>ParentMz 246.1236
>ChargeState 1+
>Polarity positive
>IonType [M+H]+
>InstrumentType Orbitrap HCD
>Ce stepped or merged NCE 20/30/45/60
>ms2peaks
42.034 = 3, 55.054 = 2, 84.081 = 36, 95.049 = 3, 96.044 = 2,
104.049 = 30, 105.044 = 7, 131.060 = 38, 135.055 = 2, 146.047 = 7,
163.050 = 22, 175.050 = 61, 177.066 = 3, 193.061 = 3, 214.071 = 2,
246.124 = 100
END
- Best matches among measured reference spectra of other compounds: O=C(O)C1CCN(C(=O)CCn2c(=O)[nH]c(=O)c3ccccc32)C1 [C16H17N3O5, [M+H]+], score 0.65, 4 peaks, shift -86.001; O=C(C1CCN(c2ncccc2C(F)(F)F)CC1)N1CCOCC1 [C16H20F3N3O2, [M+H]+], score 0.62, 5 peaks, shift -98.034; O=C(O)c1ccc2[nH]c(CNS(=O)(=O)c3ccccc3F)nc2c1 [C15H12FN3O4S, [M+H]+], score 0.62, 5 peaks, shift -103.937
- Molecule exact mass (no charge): 245.1164
- Give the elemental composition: C13H15N3O2
- Characteristic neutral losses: C4H9N (pyrrolidine) to 175.050
- Count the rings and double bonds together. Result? 8
- Can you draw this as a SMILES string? O=C(O)c1cccn2cc(CN3CCCC3)nc12
